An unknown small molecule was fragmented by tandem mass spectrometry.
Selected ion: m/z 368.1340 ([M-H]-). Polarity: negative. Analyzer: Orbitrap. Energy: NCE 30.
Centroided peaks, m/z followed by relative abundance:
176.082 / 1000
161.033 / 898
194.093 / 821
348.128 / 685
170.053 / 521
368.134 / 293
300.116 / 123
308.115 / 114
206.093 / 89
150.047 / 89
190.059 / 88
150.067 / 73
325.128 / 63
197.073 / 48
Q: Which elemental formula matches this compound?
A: C16H18F3N5O2
Q: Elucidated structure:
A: CC1OC(C)Cc2c(C(=O)N3CCc4[nH]nc(C(F)(F)F)c4C3)n[nH]c21
